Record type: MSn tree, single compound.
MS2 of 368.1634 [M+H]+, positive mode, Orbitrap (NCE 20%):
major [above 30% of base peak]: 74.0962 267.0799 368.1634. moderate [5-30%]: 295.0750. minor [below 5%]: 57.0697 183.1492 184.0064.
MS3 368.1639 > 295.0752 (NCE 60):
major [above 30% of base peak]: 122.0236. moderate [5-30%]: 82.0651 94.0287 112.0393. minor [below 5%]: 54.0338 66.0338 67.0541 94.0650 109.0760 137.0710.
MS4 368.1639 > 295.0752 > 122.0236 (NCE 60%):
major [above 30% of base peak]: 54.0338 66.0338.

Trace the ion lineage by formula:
C17H26N3O4S+ -(C4H11N)-> C13H15N2O4S+
- Suggest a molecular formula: C17H25N3O4S
- Elucidated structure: N(CC(C)C)C(=O)C1CCN(C(=O)c2ccc(S(C)(=O)=O)nc2)CC1
